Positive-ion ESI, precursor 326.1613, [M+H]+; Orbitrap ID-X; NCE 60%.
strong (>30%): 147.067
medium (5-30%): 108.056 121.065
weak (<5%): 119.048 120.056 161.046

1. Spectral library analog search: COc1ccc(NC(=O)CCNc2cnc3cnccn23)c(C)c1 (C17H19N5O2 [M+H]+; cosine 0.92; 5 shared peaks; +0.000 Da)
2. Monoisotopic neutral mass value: 325.1539
3. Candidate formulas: C9H21ClFN9O (-0.4 ppm), C17H19N5O2 (+0.5 ppm), C14H23ClF3N3 (+2.3 ppm), C12H22F3N5S (-2.4 ppm), C14H20FN5O3 (-3.1 ppm); 15 CHNOPSFCl formulas within 5 ppm
4. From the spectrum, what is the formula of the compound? C17H19N5O2
5. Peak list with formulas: 147.067 C7H7N4+, 121.065 C8H9O+, 120.056 C6H6N3+
6. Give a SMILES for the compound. COc1cccc(CNC(=O)CCNc2cnc3cnccn23)c1
7. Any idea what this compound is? 3-({IMIDAZO[1,2-A]PYRAZIN-3-YL}AMINO)-N-[(3-METHOXYPHENYL)METHYL]PROPANAMIDE
